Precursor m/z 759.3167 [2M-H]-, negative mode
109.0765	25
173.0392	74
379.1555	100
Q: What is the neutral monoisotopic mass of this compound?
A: 380.1631
Q: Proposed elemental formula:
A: C16H24N6O3S
Q: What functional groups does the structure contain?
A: lactam; sulfonamide; imidazole; pyrazole
Q: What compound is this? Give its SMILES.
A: Cc1cc(N2CCCC(NS(=O)(=O)c3c[nH]c(C(C)C)n3)C2=O)n(C)n1
Q: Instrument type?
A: Bruker timsTOF Pro 2
Q: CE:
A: stepped 20/40/60 eV
Q: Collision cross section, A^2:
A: 264.0
